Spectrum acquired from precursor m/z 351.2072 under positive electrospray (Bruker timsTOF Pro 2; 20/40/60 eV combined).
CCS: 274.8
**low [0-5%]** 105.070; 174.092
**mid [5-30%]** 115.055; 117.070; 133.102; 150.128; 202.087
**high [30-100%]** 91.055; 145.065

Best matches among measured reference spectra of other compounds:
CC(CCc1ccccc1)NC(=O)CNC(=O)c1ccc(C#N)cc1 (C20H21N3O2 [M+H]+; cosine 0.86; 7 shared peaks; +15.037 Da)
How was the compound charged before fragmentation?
[M+H]+
Monoisotopic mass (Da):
350.1994
What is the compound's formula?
C22H26N2O2
Precursor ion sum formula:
C22H27N2O2+
Which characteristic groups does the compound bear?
amide; benzene ring
Tentative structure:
CC(NC(=O)CNC(=O)c1ccc2c(c1)CCC2)C(C)c1ccccc1
Name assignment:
2-[(2,3-dihydro-1H-inden-5-yl)formamido]-N-(3-phenylbutan-2-yl)acetamide
